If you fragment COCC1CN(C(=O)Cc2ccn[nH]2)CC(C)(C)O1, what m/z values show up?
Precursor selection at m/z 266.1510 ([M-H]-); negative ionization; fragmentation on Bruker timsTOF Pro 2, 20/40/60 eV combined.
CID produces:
79.0300 18
81.0458 47
107.0251 100
125.0358 68
178.0979 4
266.1511 56
Collision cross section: 160.8
